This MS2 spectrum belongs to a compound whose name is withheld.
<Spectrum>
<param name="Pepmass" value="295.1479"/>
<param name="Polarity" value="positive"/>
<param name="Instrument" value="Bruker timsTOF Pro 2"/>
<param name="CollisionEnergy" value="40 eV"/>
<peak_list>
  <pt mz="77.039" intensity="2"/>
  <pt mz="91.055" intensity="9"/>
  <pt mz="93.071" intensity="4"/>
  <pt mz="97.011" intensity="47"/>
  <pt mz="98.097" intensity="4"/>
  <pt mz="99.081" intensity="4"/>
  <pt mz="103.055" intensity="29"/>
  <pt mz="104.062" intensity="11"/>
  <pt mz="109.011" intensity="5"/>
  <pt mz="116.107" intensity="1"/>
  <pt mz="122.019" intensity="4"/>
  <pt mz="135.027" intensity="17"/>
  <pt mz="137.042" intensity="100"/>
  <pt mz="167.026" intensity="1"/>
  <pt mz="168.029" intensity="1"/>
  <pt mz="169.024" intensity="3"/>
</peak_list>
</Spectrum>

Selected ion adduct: [M+H]+. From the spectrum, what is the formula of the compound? C15H22N2O2S. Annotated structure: C1CC(O)C(C)N(C(=O)NC(c2cccs2)C2CC2)C1.
